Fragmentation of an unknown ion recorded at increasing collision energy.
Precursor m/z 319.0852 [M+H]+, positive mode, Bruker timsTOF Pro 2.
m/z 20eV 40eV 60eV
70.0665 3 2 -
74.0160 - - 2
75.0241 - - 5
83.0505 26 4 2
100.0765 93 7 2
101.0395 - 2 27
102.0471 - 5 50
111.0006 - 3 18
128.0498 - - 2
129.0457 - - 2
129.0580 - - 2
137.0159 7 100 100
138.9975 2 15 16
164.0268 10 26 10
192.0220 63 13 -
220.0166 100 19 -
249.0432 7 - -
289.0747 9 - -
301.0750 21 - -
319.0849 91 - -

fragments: 301.0750 C16H14ClN2O2+; 220.0166 C11H7ClNO2+; 192.0220 C10H7ClNO+; 164.0268 C9H7ClN+; 111.0006 C6H4Cl+; 100.0765 C5H10NO+; 83.0505 C5H7O+
formula: C16H15ClN2O3
smiles: O=C(Cc1coc(-c2ccc(Cl)cc2)n1)NC1C2COCC21
